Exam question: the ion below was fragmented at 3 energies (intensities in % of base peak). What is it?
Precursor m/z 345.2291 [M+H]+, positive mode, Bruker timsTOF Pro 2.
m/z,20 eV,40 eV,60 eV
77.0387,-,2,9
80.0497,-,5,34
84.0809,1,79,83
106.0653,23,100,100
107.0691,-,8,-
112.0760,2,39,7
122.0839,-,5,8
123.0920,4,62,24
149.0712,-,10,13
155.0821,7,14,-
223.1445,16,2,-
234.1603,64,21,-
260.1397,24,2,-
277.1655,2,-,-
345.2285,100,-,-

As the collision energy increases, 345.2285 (C19H29N4O2+) gives way to 106.0653 (C7H8N+) as the dominant ion.
Assigned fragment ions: 260.1397 C14H18N3O2+, 234.1603 C13H20N3O+, 223.1445 C12H19N2O2+, 155.0821 C7H11N2O2+, 149.0712 C8H9N2O+, 123.0920 C7H11N2+, 112.0760 C6H10NO+, 106.0653 C7H8N+. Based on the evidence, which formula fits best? C19H28N4O2. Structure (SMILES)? n1ccc(C(C)NC(=O)C2CCCN(C(=O)NC3CCCC3)C2)cc1. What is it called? N1-cyclopentyl-N3-[1-(pyridin-4-yl)ethyl]piperidine-1,3-dicarboxamide.
